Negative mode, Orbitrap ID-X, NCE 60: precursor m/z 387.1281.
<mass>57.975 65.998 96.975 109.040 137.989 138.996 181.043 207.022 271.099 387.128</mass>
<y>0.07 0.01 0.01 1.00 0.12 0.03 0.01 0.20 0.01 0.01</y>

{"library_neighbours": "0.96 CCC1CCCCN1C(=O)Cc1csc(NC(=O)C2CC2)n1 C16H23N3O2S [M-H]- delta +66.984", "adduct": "[M-H]-", "neutral_mass": "388.1369", "formula": "C19H21FN4O2S", "precursor_ion": "C19H20FN4O2S-", "groups": "amide; aniline nitrogen; benzene ring; piperazine; thiazole; aryl fluoride", "smiles": "O=C(Nc1nc(CC(=O)N2CCN(c3ccc(F)cc3)CC2)cs1)C1CC1"}
